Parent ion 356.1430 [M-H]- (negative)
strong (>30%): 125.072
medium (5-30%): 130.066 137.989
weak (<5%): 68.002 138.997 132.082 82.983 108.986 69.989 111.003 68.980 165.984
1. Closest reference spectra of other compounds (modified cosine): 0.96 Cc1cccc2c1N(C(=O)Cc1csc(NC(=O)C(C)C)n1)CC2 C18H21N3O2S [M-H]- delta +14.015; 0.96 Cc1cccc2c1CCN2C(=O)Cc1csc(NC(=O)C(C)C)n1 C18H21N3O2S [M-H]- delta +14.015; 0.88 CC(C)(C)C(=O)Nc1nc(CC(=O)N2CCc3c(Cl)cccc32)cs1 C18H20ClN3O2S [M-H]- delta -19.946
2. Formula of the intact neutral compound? C19H23N3O2S
3. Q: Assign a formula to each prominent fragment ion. 137.989 C5H2N2OS-, 130.066 C9H8N-
4. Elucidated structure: Cc1cccc2c1CCN2C(=O)Cc1csc(NC(=O)C(C)(C)C)n1
5. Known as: 2,2-dimethyl-N-{4-[2-(4-methyl-2,3-dihydro-1H-indol-1-yl)-2-oxoethyl]-1,3-thiazol-2-yl}propanamide
6. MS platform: Bruker timsTOF Pro 2
7. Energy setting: 60 eV
8. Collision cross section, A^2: 195.3
